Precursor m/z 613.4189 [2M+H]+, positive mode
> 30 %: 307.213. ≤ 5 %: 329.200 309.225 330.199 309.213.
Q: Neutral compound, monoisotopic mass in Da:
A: 306.2056
Q: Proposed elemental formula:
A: C16H26N4O2
Q: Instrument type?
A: Bruker timsTOF Pro 2
Q: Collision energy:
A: 20 eV
Q: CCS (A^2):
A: 253.2
